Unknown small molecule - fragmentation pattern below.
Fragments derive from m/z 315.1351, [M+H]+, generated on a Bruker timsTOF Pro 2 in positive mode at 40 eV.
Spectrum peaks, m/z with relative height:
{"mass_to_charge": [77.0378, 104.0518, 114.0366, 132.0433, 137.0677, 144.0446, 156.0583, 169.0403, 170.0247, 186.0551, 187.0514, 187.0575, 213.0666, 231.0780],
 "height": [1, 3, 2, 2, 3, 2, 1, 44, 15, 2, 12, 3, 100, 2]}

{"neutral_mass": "314.1267", "formula": "C17H18N2O4", "rdbe": "10", "groups": "benzene ring, furan, pyrimidine", "smiles": "O=c1c2oc3ccccc3c2ncn1CCOCC1CCCO1", "name": "5-{2-[(oxolan-2-yl)methoxy]ethyl}-8-oxa-3,5-diazatricyclo[7.4.0.0,2,7]trideca-1(9),2(7),3,10,12-pentaen-6-one"}
